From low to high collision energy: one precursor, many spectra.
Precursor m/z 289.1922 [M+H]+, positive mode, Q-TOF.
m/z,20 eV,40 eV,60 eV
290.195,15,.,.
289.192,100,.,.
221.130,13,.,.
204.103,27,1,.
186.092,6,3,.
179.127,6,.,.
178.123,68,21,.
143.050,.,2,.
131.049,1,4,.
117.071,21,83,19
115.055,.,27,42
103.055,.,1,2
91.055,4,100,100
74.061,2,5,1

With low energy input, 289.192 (C17H25N2O2+) is the prominent product ion; with high energy input, 91.055 (C7H7+) is.
fragments: 221.130 C12H17N2O2+; 204.103 C12H14NO2+; 178.123 C11H16NO+; 117.071 C9H9+; 115.055 C9H7+; 91.055 C7H7+
formula: C17H24N2O2
name: 2-benzyl-N-(1-cyclopropylethyl)morpholine-4-carboxamide
smiles: CC(NC(=O)N1CCOC(Cc2ccccc2)C1)C1CC1
